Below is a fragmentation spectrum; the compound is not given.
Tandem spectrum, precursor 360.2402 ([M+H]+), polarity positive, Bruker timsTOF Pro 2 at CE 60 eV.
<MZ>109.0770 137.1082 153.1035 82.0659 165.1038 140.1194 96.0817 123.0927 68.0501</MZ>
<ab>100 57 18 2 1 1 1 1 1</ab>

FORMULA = C19H29N5O2
SMILES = CCc1nnc(C2CCCN(C(=O)Cc3c(C)nn(CC)c3C)C2C)o1
